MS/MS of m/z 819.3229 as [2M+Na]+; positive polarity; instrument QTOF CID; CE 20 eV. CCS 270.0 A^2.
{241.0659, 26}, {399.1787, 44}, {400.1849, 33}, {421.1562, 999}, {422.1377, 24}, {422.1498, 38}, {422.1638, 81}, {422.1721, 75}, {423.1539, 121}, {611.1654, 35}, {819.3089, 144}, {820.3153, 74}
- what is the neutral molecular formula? C22H26N2O3S
- Candidate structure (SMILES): CC(C)c1ccc2c(c1)C(NC(=O)c1cc3c(c(S(N)(=O)=O)c1)CCC3)CC2
- So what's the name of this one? N-[6-(propan-2-yl)-2,3-dihydro-1H-inden-1-yl]-7-sulfamoyl-2,3-dihydro-1H-indene-5-carboxamide
